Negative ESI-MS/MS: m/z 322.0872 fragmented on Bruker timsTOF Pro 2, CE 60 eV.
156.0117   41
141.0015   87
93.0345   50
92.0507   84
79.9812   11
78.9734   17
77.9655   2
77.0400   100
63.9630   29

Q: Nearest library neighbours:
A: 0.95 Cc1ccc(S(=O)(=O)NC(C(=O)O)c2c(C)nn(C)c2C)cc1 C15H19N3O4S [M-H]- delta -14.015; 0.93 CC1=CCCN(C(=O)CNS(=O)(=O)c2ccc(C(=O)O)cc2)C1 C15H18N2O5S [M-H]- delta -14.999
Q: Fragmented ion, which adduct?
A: [M-H]-
Q: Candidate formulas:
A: C14H23ClFNS2 (+0.1 ppm), C14H17N3O4S (+1.5 ppm), C13H20Cl2FN3O (-7.0 ppm), C18H9N7 (+7.8 ppm), C12H16F3N3O2S (+9.1 ppm); 63 CHNOPSFCl formulas within 10 ppm
Q: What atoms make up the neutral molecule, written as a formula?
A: C14H17N3O4S
Q: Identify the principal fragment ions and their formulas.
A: 141.0015 C6H5O2S-; 92.0507 C6H6N-; 77.0400 C6H5-
Q: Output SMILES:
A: Cc1nn(C)c(C)c1C(NS(=O)(=O)c1ccccc1)C(=O)O
Q: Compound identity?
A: 2-benzenesulfonamido-2-(1,3,5-trimethyl-1H-pyrazol-4-yl)acetic acid
